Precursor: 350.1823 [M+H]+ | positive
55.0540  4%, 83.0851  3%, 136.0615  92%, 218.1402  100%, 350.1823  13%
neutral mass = 349.1750
formula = C16H23N5O4
fragments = 218.1402 C11H16N5+; 136.0615 C5H6N5+; 55.0540 C4H7+
smiles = OCC1OC(n2cnc3c(NC4CCCCC4)ncnc32)C(O)C1O
name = N6-Cyclohexyladenosine
instrument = Orbitrap ID-X
collision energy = stepped or merged NCE 20/30/60
